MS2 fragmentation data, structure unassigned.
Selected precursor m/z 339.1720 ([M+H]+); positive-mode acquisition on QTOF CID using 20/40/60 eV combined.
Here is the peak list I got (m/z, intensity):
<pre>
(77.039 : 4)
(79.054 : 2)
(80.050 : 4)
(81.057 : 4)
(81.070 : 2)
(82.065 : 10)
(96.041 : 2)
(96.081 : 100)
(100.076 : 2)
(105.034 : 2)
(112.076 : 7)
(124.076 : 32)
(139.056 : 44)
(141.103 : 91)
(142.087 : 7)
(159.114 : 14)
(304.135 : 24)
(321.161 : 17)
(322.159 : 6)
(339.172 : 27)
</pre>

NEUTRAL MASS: 338.1642
PRECURSOR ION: C17H24FN2O4+
FRAGMENTS: 304.135 C17H19FNO3+; 141.103 C7H13N2O+; 139.056 C8H8FO+; 124.076 C7H10NO+; 96.081 C6H10N+
DIAGNOSTIC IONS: 77.039 = phenyl
FORMULA: C17H23FN2O4
RDBE: 7
GROUPS: amide; alcohol; methoxy; benzene ring; piperidine; aryl fluoride
SMILES: COc1ccc(CCC(=O)N2CCCC(O)(CC(N)=O)C2)cc1F
